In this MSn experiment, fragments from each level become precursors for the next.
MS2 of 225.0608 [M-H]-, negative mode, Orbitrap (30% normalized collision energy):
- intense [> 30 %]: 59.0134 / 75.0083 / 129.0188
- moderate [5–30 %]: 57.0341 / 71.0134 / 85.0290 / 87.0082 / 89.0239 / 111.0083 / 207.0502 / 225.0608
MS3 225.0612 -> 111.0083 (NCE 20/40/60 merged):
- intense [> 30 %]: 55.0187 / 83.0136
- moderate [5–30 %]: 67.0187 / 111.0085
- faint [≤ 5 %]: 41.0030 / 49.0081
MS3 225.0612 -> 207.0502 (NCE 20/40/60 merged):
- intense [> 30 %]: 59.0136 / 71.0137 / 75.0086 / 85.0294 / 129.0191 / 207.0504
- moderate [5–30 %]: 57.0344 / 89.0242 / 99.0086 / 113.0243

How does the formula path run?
C7H13O8- -(C2H10O5)-> C5H3O3-
C7H13O8- -(H2O)-> C7H11O7-
FORMULA	C7H14O8
SMILES	C(O)(C(O)C(O)CO)C(O)C(O)C(=O)O
NAME	Glucoheptonic acid
